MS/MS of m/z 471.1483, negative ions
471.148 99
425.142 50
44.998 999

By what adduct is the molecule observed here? [M+HCOO]-
Chemical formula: C24H26O5S
Report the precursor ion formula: C25H27O7S-
Q: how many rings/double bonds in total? 12
Propose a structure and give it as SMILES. Cc1ccc(C2OC(CO)C(O)C(O)C2O)cc1Cc1ccc(-c2ccccc2)s1
Instrument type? Orbitrap ID-X
Collision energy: NCE 15%
